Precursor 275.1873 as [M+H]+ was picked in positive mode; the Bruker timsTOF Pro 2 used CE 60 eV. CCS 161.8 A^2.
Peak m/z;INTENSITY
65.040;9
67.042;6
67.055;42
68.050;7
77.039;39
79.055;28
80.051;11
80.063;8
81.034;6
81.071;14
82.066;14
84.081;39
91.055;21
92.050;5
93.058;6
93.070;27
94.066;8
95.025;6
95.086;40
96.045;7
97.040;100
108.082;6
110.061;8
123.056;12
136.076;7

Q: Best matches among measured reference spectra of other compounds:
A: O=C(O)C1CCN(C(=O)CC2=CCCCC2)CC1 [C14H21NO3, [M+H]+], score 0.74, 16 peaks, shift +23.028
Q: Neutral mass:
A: 274.1794
Q: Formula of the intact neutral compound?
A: C15H22N4O
Q: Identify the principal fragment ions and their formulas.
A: 95.086 C7H11+; 84.081 C5H10N+; 79.055 C6H7+; 77.039 C6H5+; 67.055 C5H7+
Q: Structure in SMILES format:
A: O=C(C(C1CC1)C1CC1)N1CCC(n2ccnn2)CC1
